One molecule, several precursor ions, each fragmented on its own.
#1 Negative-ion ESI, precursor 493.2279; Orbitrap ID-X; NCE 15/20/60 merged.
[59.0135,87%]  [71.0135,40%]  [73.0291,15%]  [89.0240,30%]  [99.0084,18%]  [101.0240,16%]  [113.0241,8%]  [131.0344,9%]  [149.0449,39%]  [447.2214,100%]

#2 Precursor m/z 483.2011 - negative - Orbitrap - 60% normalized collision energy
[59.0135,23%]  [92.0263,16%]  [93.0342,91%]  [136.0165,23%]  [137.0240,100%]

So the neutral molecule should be 448.2297 from 493.2279 as [M+HCOO]-; 448.2317 from 483.2011 as [M+Cl]-.
FORMULA	C21H36O10
FRAGMENTS	from the [M+HCOO]- precursor, 447.2214 C21H35O10-; 149.0449 C5H9O5-; 89.0240 C3H5O3-; 71.0135 C3H3O2-; 59.0135 C2H3O2-
CLASS	Prenol lipids / Terpene glycosides
SMILES	CC(C)=CCCC(C)=CCOC1OC(COC2OCC(O)(CO)C2O)C(O)C(O)C1O
